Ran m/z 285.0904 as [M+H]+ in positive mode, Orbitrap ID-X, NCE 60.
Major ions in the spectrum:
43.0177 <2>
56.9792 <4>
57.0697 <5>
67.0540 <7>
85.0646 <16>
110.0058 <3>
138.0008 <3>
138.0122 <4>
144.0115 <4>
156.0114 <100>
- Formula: C12H16N2O4S
- Suggested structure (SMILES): C(CNC(=O)C1CCCCO1)c1nc(C(=O)O)cs1
